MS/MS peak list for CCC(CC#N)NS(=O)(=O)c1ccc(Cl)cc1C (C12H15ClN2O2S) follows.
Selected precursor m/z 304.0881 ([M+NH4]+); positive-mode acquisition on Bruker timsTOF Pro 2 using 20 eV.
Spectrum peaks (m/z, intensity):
Ion m/z | 125.016 | 143.028 | 153.023 | 188.978 | 246.035 | 287.062
Relative | 254 | 23 | 40 | 999 | 209 | 208
annotation | - | C5H7N2OS+ | - | C7H6ClO2S+ | C10H13ClNO2S+ | C12H16ClN2O2S+
Collision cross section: 169.2
